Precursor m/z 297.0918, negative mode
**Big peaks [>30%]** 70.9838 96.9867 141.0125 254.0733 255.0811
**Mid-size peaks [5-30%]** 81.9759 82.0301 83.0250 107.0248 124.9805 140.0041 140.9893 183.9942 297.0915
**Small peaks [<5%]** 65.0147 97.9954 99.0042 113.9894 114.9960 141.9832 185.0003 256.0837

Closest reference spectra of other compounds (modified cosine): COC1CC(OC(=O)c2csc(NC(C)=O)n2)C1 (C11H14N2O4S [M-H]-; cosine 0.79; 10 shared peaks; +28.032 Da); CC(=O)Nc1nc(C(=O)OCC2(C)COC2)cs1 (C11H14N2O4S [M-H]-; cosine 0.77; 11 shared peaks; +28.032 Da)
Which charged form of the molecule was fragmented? [M-H]-
What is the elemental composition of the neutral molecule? C13H18N2O4S
Major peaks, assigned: 255.0811 C11H15N2O3S-, 254.0733 C11H14N2O3S-, 183.9942 C6H4N2O3S-, 141.0125 C5H5N2OS-, 140.9893 C5H3NO2S-, 124.9805 C4HN2OS-, 96.9867 C3HN2S-, 81.9759 C3NS-
NEUTRAL_LOSSES: C2H2O (ketene) to 255.0811
Groups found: ester, amide, methoxy, thiazole
Structure, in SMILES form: COC1CCCCC1OC(=O)c1csc(NC(C)=O)n1
Which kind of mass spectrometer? Bruker timsTOF Pro 2
CE: 40 eV
Collision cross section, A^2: 175.5
